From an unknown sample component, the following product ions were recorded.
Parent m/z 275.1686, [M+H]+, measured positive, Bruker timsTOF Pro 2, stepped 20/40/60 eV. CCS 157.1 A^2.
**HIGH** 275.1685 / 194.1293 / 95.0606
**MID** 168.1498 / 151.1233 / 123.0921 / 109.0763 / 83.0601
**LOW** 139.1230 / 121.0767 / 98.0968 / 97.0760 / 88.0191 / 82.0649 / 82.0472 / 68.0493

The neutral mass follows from [M+H]+ as 275.1686 - 1.0073 = 274.1613 Da.
At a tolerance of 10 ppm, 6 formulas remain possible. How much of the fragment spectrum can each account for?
C14H24ClFN2 +0.4 ppm, 64%
C12H20F2N4O +2.9 ppm, 100%
C12H23FN4S -5.2 ppm, 67%
C15H19FN4 +7.1 ppm, 68%
m/z 194.1293 fits C12H20F2N4O (as C10H16N3O+) and rules out C15H19FN4.
Assigned: C12H20F2N4O; ppm error +2.9; rings + double bonds 4.
Top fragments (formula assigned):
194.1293 C10H16N3O+, loss of C2H5F2N
151.1233 C9H15N2+, loss of C3H6F2N2O
123.0921 C7H11N2+, loss of C5H10F2N2O
109.0763 C6H9N2+, loss of C6H12F2N2O
95.0606 C5H7N2+, loss of C7H14F2N2O
These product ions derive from CC(C)C(CNC(=O)NCC(F)F)c1ccnn1C, molecular formula C12H20F2N4O.
